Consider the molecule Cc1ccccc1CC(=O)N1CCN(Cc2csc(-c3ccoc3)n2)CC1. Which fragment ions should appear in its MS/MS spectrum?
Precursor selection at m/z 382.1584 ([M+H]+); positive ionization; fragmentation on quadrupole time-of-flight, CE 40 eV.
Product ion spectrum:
Large [>30%]: 164.0171 [C8H6NOS+]
Medium [5-30%]: 70.9961, 105.0707 [C8H9+], 250.1016 [C12H16N3OS+]
Small [<5%]: 85.0768 [C4H9N2+], 94.0295 [C5H4NO+], 268.0795
CCS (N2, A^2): 192.1
